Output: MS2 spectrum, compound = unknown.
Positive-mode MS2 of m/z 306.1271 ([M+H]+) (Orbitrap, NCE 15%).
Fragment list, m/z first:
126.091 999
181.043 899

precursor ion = C15H20N3O2S+
fragments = 181.043 C8H9N2OS+; 126.091 C7H12NO+
formula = C15H19N3O2S
smiles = COc1ccc2nc(NC(=O)CC3CCNCC3)sc2c1
